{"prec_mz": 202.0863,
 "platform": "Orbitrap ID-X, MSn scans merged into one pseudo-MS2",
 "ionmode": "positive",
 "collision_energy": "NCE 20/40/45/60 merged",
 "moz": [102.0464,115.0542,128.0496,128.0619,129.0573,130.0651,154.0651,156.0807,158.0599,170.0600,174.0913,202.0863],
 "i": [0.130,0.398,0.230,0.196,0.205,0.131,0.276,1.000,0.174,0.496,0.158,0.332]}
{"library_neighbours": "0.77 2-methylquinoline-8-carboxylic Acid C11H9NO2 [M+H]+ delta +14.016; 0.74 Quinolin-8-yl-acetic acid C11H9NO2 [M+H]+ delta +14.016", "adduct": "[M+H]+", "formula": "C12H11NO2", "groups": "carboxylic acid, benzene ring, pyridine", "smiles": "CC(C(=O)O)c1cnc2ccccc2c1", "name": "2-(quinolin-3-yl)propanoic acid"}
